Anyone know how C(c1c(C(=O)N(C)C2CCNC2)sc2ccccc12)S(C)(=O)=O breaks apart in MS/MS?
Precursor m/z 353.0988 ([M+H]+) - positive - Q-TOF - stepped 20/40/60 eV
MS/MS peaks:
peaks = [(91.055, 4), (97.078, 8, "C5H9N2+"), (135.027, 13, "C8H7S+"), (146.019, 10, "C9H6S+"), (147.027, 22, "C9H7S+"), (149.042, 3, "C9H9S+"), (161.007, 6, "C9H5OS+"), (174.014, 4, "C10H6OS+"), (175.022, 44, "C10H7OS+"), (191.017, 55), (202.033, 2, "C11H8NOS+"), (204.048, 5, "C11H10NOS+"), (206.064, 4, "C11H12NOS+"), (214.032, 4, "C12H8NOS+"), (226.056, 2), (227.065, 7, "C13H11N2S+"), (253.000, 4, "C11H9O3S2+"), (273.106, 50, "C15H17N2OS+"), (353.100, 100, "C16H21N2O3S2+")]
